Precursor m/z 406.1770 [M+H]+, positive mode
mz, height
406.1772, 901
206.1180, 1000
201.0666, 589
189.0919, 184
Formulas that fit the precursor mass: C16H23N9O2S (+0.4 ppm), C23H23N3O4 (+2.1 ppm), C12H29ClFN7O3S (-6.9 ppm); 120 CHNOPSFCl formulas within 10 ppm
Give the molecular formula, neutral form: C23H23N3O4
What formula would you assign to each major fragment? 206.1180 C12H16NO2+, 201.0666 C11H9N2O2+, 189.0919 C12H13O2+
Best-matching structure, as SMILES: O=C(CCc1nc2ccccc2c(=O)[nH]1)N1CCCC1c1ccc2c(c1)OCCO2
What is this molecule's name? 2-{3-[2-(2,3-dihydro-1,4-benzodioxin-6-yl)pyrrolidin-1-yl]-3-oxopropyl}-3,4-dihydroquinazolin-4-one
MS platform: Bruker timsTOF Pro 2
CE: 20 eV
Collision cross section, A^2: 200.6
